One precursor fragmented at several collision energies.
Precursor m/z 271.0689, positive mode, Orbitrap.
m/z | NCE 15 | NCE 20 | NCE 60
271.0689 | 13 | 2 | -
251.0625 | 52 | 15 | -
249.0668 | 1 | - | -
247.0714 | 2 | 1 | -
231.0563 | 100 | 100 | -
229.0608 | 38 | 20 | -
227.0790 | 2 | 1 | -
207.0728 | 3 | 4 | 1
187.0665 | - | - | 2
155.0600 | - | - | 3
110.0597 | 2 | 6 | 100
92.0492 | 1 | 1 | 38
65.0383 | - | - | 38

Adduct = [M+H]+
Formula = C12H9F3N2O2
Smiles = n1(Cc2ccccn2)cc(C(=O)O)c(C(F)(F)F)c1
